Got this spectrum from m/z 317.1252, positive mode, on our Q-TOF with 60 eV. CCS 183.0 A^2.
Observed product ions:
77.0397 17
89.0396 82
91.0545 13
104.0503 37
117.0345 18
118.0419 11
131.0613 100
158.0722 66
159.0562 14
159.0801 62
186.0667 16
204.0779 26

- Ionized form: [M+H]+
- If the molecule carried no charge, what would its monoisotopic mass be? 316.1172
- Fragment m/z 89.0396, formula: C7H5+
- Deduce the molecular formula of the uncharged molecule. C15H16N4O4
- Tentative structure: Cc1cc(-n2cncn2)ccc1C(=O)N1CCOCC1C(=O)O
- What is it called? 4-[2-methyl-4-(1H-1,2,4-triazol-1-yl)benzoyl]morpholine-3-carboxylic acid
